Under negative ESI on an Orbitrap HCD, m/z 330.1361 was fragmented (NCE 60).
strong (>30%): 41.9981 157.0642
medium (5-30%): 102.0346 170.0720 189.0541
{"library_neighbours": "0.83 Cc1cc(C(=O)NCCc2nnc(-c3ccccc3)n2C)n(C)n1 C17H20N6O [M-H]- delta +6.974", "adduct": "[M-H]-", "neutral_mass": "331.1433", "candidate_formulas": "C19H17N5O (+0.2 ppm), C11H18F5N5O (+0.7 ppm), C12H23F2NO7 (-2.7 ppm), C16H18FN5O2 (-3.3 ppm), C16H23F2NO2S (+4.9 ppm); 23 CHNOPSFCl formulas within 5 ppm", "formula": "C19H17N5O", "diagnostic_ions": "41.9981 = cyanate", "smiles": "Cn1c(CCNC(=O)c2cccc(C#N)c2)nnc1-c1ccccc1"}
